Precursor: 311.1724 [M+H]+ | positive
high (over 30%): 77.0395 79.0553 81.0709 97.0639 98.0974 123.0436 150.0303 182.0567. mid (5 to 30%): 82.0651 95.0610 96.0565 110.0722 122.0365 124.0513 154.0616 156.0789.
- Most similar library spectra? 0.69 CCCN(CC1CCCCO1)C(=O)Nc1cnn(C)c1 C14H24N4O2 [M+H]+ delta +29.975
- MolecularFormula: C14H22N4O4
- Elucidated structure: COCCC1(CNC(=O)Nc2cc(C(=O)OC)n(C)n2)CC1
- Instrument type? Bruker timsTOF Pro 2
- Energy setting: 60 eV
- Collision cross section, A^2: 174.2
